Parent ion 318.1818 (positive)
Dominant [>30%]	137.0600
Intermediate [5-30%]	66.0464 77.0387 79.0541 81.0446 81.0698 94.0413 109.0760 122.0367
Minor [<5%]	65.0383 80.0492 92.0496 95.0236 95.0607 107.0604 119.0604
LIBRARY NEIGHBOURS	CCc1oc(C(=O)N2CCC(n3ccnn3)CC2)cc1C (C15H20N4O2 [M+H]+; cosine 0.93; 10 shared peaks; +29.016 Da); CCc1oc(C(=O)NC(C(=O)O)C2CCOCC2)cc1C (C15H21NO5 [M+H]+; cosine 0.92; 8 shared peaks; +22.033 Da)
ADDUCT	[M+H]+
CANDIDATE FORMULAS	C17H23N3O3 (+1.8 ppm), C14H27ClF3NO (+3.8 ppm), C17H23F4N (-6.7 ppm); 22 CHNOPSFCl formulas within 10 ppm
FORMULA	C17H23N3O3
SMILES	CCc1oc(C(=O)NC2CCOC2c2cnn(CC)c2)cc1C
NAME	5-ethyl-N-[(2R,3S)-2-(1-ethyl-1H-pyrazol-4-yl)oxolan-3-yl]-4-methylfuran-2-carboxamide
INSTRUMENT	Bruker timsTOF Pro 2
COLLISION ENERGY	60 eV
CCS	185.6
